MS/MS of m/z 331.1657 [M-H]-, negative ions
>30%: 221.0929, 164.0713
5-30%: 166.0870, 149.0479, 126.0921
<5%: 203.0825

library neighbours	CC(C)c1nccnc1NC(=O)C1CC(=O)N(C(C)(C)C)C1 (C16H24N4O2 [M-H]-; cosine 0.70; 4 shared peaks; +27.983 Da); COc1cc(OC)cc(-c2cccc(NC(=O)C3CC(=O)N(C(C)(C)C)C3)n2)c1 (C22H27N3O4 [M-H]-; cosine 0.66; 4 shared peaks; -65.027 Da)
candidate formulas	C18H24N2O4 (-1.9 ppm), C9H26FN6O4P (-2.2 ppm), C8H26Cl2N10 (+3.3 ppm), C18H27ClF2O (+3.4 ppm), C9H23F3N8S (+3.4 ppm); 18 CHNOPSFCl formulas within 5 ppm
formula	C18H24N2O4
rdbe	8
smiles	COC(=O)c1ccc(NC(=O)CNC(=O)C2CCCCC2)c(C)c1
instrument	Orbitrap ID-X
collision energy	45% (normalized)
